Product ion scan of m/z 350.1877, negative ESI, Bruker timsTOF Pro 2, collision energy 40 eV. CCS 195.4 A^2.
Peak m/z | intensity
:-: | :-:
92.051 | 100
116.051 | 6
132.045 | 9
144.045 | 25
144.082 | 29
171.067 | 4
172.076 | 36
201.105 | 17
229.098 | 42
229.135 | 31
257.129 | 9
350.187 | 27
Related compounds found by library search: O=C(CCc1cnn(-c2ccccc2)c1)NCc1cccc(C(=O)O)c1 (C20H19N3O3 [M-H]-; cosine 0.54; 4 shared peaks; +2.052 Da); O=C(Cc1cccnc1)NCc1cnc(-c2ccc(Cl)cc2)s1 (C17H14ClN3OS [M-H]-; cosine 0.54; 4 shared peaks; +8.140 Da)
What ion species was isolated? [M-H]-
Empirical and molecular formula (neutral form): C21H25N3O2
Identify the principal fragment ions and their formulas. 229.098 C13H13N2O2-, 172.076 C11H10NO-, 92.051 C6H6N-
Sum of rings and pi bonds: 11
Please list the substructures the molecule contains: amide, aniline nitrogen, benzene ring
Predicted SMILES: CC(C)NC(=O)c1cccc2c1CCCN2CC(=O)Nc1ccccc1
